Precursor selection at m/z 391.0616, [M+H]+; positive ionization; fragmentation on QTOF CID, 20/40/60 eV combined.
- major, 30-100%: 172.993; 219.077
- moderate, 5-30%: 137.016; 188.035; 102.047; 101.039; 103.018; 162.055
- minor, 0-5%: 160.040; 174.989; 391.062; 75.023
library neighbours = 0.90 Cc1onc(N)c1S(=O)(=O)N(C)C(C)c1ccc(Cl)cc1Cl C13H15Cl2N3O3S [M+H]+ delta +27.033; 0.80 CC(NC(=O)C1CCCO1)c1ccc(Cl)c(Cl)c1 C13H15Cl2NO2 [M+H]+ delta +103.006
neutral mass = 390.0538
formula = C19H16Cl2N2O3
precursor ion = C19H17Cl2N2O3+
fragments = 219.077 C11H11N2O3+; 188.035 C10H6NO3+; 172.993 C8H7Cl2+; 137.016 C8H6Cl+; 102.047 C8H6+
name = N-[1-(2,4-dichlorophenyl)ethyl]-N,2-dimethyl-1,3-dioxo-2,3-dihydro-1H-isoindole-5-carboxamide
smiles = CC(c1ccc(Cl)cc1Cl)N(C)C(=O)c1ccc2c(c1)C(=O)N(C)C2=O
